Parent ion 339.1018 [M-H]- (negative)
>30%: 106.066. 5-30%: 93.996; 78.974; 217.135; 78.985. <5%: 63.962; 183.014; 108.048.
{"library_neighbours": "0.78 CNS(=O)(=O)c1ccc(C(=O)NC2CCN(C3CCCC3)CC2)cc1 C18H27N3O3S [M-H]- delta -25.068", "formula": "C15H20N2O5S", "fragments": "217.135 C13H17N2O-, 106.066 C7H8N-, 93.996 CH4NO2S-, 78.985 CH3O2S-, 78.974 HNO2S-", "groups": "carboxylic acid; amide; sulfonamide; benzene ring; piperidine", "smiles": "C1CN(S(C)(=O)=O)CCC1C(=O)Nc1ccc(C(=O)O)c(C)c1", "instrument": "Bruker timsTOF Pro 2", "collision_energy": "60 eV", "ccs": "193.1"}
